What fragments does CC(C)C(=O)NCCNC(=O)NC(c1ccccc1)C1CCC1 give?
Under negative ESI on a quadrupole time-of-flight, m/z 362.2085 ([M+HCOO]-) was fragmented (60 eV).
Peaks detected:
mz,intensity,formula
86.062,8,C4H8NO-
100.077,6,C5H10NO-
125.072,2,C6H9N2O-
127.087,14,C6H11N2O-
129.103,100,C6H13N2O-
